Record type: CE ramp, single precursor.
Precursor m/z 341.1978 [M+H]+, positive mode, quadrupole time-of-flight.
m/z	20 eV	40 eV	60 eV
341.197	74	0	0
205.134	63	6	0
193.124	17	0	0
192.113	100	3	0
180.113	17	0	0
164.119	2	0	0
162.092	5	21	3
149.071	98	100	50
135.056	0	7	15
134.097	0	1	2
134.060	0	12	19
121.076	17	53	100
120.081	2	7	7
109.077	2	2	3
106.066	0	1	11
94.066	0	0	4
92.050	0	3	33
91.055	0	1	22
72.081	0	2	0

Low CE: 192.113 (C10H14N3O+) most intense. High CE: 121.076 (C7H9N2+) most intense.
Question: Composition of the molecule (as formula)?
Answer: C19H24N4O2
Question: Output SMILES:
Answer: Cc1ccc(NC(=O)CN(C)CCC(=O)Nc2ccccc2C)nc1
Question: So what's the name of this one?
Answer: 3-[methyl({[(5-methylpyridin-2-yl)carbamoyl]methyl})amino]-N-(2-methylphenyl)propanamide
